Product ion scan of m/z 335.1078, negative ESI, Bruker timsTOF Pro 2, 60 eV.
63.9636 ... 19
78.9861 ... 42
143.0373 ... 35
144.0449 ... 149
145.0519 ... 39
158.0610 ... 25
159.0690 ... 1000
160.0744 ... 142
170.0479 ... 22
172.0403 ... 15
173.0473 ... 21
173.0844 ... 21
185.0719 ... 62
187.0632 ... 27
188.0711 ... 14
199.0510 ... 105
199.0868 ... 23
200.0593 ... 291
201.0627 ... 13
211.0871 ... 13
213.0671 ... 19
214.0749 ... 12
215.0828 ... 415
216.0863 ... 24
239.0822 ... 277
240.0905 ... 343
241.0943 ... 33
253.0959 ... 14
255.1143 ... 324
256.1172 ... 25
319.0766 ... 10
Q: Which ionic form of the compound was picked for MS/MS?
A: [M-H]-
Q: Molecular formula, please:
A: C16H20N2O4S
Q: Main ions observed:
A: 240.0905 C14H12N2O2-; 215.0828 C12H11N2O2-; 159.0690 C10H9NO-
Q: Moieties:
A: amide; lactam; sulfone; benzene ring; pyrrolidine
Q: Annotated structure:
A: CC1(C)C(=O)Nc2ccc(C(=O)N3CCC(S(C)(=O)=O)C3)cc21
